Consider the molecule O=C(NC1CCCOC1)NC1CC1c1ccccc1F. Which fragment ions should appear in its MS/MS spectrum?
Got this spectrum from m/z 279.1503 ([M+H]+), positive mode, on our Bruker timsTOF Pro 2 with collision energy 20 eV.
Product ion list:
[85.0657,0.12] [102.0920,0.55] [109.0455,0.05] [135.0611,0.08] [152.0877,1.00] [279.1510,0.35]
Collision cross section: 160.8
